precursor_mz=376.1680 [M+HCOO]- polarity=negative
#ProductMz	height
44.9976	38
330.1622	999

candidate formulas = C18H22FN3O2 (+0.6 ppm), C12H28Cl2FN5 (-2.4 ppm), C13H22F5N3O (+4.5 ppm); 18 CHNOPSFCl formulas within 5 ppm
formula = C18H22FN3O2
fragments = 330.1622 C18H21FN3O2-
smiles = CC(C)NC(=O)C1CC(=O)N(CCc2c[nH]c3ccc(F)cc23)C1
instrument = Orbitrap ID-X
collision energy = NCE 20
